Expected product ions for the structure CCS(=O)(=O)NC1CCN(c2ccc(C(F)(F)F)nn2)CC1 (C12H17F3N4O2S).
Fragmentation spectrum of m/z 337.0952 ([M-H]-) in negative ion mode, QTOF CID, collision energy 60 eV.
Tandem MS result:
134.028 100 C4H8NO2S-
162.028 95 C5H3F3N3-
63.962 88 O2S-
79.981 61 H2NO2S-
104.989 61
78.974 54 HNO2S-
64.970 53 HO2S-
77.978 52 CH2O2S-
